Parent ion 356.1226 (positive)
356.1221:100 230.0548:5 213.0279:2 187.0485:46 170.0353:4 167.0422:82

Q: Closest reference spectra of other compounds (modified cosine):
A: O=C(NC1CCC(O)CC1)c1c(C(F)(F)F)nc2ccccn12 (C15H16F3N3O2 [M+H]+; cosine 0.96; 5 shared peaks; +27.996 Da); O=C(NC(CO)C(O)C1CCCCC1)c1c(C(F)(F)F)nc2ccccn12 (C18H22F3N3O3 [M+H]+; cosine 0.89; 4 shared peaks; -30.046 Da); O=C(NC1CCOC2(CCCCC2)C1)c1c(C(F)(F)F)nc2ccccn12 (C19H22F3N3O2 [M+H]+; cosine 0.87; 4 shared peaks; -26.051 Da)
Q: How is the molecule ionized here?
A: [M+H]+
Q: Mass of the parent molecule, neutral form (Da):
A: 355.1144
Q: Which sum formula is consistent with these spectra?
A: C16H16F3N3O3
Q: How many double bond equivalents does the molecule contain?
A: 9
Q: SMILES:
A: OC(=O)C1CCC(NC(=O)c2c(C(F)(F)F)nc3ccccn23)CC1
Q: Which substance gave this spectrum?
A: 4-[2-(trifluoromethyl)imidazo[1,2-a]pyridine-3-amido]cyclohexane-1-carboxylic acid
Q: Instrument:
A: Bruker timsTOF Pro 2
Q: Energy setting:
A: 20/40/60 eV combined
Q: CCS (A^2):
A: 180.3
